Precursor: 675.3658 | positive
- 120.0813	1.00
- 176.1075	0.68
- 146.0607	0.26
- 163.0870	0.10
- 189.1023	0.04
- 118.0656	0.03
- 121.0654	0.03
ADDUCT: [2M+H]+
FORMULA: C20H23N3O2
SMILES: CCC(=O)Nc1ccc(C(C)NC(=O)N2Cc3ccccc3C2)cc1
INSTRUMENT: Bruker timsTOF Pro 2
COLLISION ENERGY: 60 eV
CCS: 249.8
